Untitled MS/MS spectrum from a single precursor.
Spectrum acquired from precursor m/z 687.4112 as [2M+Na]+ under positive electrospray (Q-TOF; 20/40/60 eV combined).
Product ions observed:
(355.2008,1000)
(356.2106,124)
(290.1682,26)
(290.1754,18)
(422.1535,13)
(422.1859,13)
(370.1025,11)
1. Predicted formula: C19H28N2O3
2. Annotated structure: C(NC(=O)C1CCCOC1CC)c1ccccc1N1CCOCC1
3. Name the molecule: 2-ethyl-N-{[2-(morpholin-4-yl)phenyl]methyl}oxane-3-carboxamide
